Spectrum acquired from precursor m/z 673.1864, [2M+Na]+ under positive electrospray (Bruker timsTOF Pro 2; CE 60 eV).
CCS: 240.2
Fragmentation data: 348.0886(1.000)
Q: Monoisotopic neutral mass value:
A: 325.0984
Q: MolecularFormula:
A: C15H19NO5S
Q: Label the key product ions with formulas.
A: 348.0886 C15H19NNaO5S+
